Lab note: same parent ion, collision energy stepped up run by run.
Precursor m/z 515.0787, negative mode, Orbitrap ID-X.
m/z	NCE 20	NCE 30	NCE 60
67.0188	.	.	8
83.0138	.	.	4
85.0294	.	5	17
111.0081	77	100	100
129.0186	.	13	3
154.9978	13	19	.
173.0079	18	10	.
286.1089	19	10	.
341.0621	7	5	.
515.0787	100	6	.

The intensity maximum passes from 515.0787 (C20H22BCl2N2O9-) at low energy to 111.0081 (C5H3O3-) at high energy.
{"adduct": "[M-H]-", "fragments": "111.0081 C5H3O3-; 85.0294 C4H5O2-", "formula": "C20H23BCl2N2O9", "smiles": "CC(C)CC(NC(=O)CNC(=O)c1cc(Cl)ccc1Cl)B1OC(=O)C(CC(=O)O)(CC(=O)O)O1", "name": "Ixazomib"}
